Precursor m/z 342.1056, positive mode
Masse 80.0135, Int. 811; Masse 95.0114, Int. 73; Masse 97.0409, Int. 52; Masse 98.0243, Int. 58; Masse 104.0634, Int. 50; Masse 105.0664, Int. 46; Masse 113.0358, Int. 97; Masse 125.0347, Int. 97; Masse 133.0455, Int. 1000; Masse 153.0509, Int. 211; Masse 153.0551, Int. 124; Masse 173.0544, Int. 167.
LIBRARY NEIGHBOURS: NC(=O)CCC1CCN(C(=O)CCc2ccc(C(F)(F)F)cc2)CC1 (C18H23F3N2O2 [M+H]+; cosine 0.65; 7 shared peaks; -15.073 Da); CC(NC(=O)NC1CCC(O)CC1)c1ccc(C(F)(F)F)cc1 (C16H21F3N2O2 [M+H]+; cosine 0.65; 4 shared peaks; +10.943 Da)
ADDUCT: [M+H]+
FORMULA: C15H14F3N3O3
SMILES: CC(NC(=O)Cn1[nH]c(=O)ccc1=O)c1ccc(C(F)(F)F)cc1
NAME: 2-(3,6-dioxo-1,2,3,6-tetrahydropyridazin-1-yl)-N-{1-[4-(trifluoromethyl)phenyl]ethyl}acetamide
INSTRUMENT: Bruker timsTOF Pro 2
COLLISION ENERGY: 60 eV
CCS: 180.6
